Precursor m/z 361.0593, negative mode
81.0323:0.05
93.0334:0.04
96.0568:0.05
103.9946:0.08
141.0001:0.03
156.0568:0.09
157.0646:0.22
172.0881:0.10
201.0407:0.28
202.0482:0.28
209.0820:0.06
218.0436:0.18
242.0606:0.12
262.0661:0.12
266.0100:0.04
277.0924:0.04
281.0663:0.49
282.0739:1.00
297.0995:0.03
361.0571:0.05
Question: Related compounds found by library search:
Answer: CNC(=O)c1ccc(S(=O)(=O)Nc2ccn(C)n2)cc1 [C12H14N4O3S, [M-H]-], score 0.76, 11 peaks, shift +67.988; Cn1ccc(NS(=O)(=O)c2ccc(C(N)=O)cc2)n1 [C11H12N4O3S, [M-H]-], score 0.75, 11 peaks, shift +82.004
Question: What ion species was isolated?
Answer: [M-H]-
Question: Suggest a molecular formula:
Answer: C13H13F3N4O3S
Question: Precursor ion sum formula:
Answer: C13H12F3N4O3S-
Question: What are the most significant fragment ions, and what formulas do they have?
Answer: 266.0100 C9H7F3NO3S-, 202.0482 C9H7F3NO-, 103.9946 C3F2NO-, 96.0568 C4H6N3-
Question: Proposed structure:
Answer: Cn1ccc(NS(=O)(=O)c2ccc(C(=O)NCC(F)(F)F)cc2)n1
Question: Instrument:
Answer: Bruker timsTOF Pro 2
Question: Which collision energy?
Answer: 40 eV
Question: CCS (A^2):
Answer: 183.7
